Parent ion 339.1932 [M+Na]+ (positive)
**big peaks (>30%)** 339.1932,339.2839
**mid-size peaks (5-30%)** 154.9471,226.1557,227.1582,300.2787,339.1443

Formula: C20H28O3
Rdbe: 7
Groups: ketone, alcohol, epoxide
Smiles: C=C1C2=CC(O)C(C)C1(C)CCC(C)=CCCC1(C)OC1C2=O
Instrument: Orbitrap ID-X
Collision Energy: NCE 20/45/60 merged
